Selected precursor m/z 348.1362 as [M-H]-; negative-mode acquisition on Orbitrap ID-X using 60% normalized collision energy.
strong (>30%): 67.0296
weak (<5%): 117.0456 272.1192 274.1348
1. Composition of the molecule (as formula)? C20H19N3O3
2. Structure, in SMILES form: O=C(O)C1CCOC1c1cncc(-c2cccc(Cn3cccn3)c2)c1
